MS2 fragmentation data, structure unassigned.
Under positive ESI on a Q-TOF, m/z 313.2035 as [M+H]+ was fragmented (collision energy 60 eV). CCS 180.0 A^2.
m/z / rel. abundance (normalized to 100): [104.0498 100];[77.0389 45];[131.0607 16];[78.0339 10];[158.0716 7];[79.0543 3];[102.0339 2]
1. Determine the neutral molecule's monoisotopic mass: 312.1950
2. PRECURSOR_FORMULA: C18H25N4O+
3. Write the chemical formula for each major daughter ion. 158.0716 C9H8N3+, 104.0498 C7H6N+, 77.0389 C6H5+
4. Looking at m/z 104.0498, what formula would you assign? C7H6N+
5. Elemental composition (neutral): C18H24N4O
6. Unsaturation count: 9
7. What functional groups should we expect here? methoxy; secondary amine; benzene ring
8. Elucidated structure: c1ncn(-c2ccc(CNC3CC4CC(OC)CC4C3)cc2)n1
9. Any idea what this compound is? (3aR,5S,6aS)-5-methoxy-N-{[4-(1H-1,2,4-triazol-1-yl)phenyl]methyl}-octahydropentalen-2-amine
